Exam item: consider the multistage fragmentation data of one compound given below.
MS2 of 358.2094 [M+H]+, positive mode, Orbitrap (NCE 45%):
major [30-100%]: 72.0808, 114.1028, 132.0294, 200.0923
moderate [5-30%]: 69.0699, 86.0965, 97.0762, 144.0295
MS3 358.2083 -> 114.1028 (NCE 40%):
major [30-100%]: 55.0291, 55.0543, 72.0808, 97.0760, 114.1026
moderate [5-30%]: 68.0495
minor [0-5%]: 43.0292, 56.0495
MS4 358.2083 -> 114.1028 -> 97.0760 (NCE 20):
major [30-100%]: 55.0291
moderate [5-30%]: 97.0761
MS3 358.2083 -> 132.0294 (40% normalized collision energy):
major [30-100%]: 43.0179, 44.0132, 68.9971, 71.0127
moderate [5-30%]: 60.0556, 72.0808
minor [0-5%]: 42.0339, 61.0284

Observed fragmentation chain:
C15H28N5O5+ -(C10H16N2O5)-> C5H12N3+ -(H3N)-> C5H9N2+
C15H28N5O5+ -(C11H22N4O)-> C4H6NO4+
Formula	C15H27N5O5
Smiles	C(N)(N)=NCCCCNC(=O)C(CC(C)C)NC(=O)C1OC1C(=O)O
